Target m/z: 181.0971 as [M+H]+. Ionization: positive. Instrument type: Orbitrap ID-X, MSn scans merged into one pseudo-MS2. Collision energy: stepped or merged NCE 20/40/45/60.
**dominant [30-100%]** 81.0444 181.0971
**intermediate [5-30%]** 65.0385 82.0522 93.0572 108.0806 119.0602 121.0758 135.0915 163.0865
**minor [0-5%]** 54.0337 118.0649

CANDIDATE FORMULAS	C9H12N2O2 (-0.3 ppm), C4H13ClN6 (+4.5 ppm)
FORMULA	C9H12N2O2
FRAGMENTS	163.0865 C9H11N2O+, 135.0915 C8H11N2+, 121.0758 C7H9N2+, 119.0602 C7H7N2+, 81.0444 C4H5N2+
SMILES	O=C(O)CC1CCn2cncc2C1
